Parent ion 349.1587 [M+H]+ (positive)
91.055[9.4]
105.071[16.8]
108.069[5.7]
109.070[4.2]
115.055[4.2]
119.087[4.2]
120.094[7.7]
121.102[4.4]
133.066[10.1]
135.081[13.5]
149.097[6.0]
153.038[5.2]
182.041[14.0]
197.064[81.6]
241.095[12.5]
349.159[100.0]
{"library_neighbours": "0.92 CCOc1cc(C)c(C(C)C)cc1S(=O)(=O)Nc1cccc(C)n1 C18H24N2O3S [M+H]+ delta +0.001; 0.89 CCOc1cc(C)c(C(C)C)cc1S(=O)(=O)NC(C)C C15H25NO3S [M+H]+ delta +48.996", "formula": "C18H24N2O3S", "precursor_ion": "C18H25N2O3S+", "fragments": "197.064 C10H13O2S+, 182.041 C9H10O2S+, 105.071 C8H9+", "smiles": "CCOc1cc(C)c(C(C)C)cc1S(=O)(=O)Nc1ncccc1C", "instrument": "Bruker timsTOF Pro 2", "collision_energy": "20/40/60 eV combined", "ccs": "184.0"}
